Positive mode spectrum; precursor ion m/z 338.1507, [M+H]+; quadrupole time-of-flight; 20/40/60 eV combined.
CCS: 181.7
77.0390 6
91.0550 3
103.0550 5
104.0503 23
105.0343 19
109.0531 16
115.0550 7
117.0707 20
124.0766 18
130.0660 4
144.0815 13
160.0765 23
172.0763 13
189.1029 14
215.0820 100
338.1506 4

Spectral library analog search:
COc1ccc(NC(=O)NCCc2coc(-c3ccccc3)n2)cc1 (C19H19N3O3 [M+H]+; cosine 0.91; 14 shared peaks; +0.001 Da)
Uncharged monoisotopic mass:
337.1426
Possible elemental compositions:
C10H21FN7O3P (+2.0 ppm), C19H19N3O3 (+2.3 ppm), C14H17F2N7O (-8.4 ppm); 49 CHNOPSFCl formulas within 10 ppm
Deduce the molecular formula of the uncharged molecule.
C19H19N3O3
Which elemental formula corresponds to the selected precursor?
C19H20N3O3+
In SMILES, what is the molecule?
COc1ccccc1NC(=O)NCCc1coc(-c2ccccc2)n1
